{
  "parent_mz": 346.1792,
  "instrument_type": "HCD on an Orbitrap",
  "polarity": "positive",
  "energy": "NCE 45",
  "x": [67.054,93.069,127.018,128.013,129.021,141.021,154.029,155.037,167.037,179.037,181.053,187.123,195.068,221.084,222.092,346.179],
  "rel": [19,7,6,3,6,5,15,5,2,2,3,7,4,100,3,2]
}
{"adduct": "[M+H]+", "formula": "C18H24ClN5", "rdbe": "9", "groups": "aniline nitrogen, pyridine, piperidine, pyrrolidine, aryl chloride", "smiles": "CC(C)(C)c1cn(C2CC3CCC(C2)N3c2ccncc2Cl)nn1"}
